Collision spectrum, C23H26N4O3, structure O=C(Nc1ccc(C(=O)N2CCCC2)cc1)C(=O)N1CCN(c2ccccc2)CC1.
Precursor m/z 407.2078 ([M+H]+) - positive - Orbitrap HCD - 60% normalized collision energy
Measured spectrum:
# over 30%
146.0234 [C8H4NO2+]
# 5 to 30%
98.0597 [C5H8NO+]; 120.0805 [C8H10N+]; 217.0974 [C12H13N2O2+]
# up to 5%
55.0540 [C4H7+]; 70.0284 [C3H4NO+]; 90.0336 [C6H4N+]; 118.0649 [C8H8N+]; 119.0726 [C8H9N+]; 144.0806 [C10H10N+]; 146.0963 [C10H12N+]; 147.0916 [C9H11N2+]; 160.0993 [C10H12N2+]; 189.1023 [C11H13N2O+]
